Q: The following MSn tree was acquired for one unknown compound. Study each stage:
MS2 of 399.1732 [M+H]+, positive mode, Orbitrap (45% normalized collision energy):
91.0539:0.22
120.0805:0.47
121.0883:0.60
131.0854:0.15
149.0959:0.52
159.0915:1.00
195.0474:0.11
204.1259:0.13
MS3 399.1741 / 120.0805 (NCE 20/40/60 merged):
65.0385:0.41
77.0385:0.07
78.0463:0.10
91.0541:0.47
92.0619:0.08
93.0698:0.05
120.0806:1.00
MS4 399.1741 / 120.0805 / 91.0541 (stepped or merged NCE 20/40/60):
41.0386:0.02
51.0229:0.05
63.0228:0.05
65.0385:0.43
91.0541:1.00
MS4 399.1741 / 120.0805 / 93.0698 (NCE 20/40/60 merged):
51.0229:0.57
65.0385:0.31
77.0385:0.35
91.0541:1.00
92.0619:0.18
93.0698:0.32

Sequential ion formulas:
C22H27N2O3S+, minus C14H17NO3S gives C8H10N+, minus CH3N gives C7H7+
C22H27N2O3S+, minus C14H17NO3S gives C8H10N+, minus CHN gives C7H9+
- Give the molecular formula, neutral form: C22H26N2O3S
- Assigned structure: Cc1ccc(N2CC(CNS(=O)(=O)c3ccc4c(c3)CCCC4)CC2=O)cc1
